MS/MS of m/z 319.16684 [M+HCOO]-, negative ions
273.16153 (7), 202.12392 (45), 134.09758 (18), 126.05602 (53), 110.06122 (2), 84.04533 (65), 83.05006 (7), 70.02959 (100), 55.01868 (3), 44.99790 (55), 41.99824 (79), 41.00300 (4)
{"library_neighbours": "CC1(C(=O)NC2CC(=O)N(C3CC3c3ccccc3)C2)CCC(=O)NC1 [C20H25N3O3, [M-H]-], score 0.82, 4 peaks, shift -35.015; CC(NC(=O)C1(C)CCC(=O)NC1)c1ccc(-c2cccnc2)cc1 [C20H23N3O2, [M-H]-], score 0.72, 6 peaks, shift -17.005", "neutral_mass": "274.1681", "formula": "C16H22N2O2", "neutral_losses": "CH2O2 (formic acid from the adduct) to 273.16153", "smiles": "CCc1cc(NC(=O)C2(C)CCC(=O)NC2)ccc1C", "instrument": "Orbitrap ID-X", "collision_energy": "NCE 60%"}
